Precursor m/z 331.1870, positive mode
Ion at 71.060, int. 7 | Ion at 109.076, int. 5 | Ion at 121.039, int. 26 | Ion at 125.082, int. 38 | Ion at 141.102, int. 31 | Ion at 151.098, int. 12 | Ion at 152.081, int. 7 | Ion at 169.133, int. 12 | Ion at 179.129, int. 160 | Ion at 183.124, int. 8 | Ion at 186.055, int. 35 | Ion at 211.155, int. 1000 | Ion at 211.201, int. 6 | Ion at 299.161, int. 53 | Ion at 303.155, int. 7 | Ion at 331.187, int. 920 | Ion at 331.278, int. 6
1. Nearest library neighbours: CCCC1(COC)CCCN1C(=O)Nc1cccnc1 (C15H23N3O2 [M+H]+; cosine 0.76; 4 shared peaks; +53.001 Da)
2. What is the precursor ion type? [M+H]+
3. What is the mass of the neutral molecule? 330.1804
4. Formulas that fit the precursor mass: C21H24F2O (+0.6 ppm), C16H30N2OS2 (-0.7 ppm), C16H22N6O2 (-2.1 ppm), C24H23F (+4.1 ppm), C11H25F3N6S (-4.9 ppm); 18 CHNOPSFCl formulas within 5 ppm
5. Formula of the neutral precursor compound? C16H22N6O2
6. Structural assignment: CCn1c(C(=O)Nc2ccccn2)nnc1N1CCC(OC)CC1
7. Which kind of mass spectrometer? Orbitrap ID-X
8. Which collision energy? 20% (normalized)
